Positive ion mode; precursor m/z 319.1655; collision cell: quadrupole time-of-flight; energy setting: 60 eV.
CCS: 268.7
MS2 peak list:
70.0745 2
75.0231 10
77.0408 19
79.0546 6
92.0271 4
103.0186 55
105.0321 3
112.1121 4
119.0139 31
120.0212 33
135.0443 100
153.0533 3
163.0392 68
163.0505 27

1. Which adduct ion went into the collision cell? [M+H]+
2. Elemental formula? C17H22N2O4
3. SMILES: COC(=O)c1ccc(C(=O)NC(C)C(=O)NC2CCCC2)cc1
